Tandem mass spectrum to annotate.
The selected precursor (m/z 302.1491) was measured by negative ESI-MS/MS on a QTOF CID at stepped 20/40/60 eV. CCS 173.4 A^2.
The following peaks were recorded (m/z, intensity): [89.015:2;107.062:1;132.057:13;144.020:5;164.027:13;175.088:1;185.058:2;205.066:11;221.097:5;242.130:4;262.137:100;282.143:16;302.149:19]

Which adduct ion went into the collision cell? [M-H]-. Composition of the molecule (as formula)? C14H20F3N3O. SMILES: CC(C)(C)CC(NC(=O)c1cc(C2CC2)[nH]n1)C(F)(F)F. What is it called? 5-cyclopropyl-N-(1,1,1-trifluoro-4,4-dimethylpentan-2-yl)-1H-pyrazole-3-carboxamide.
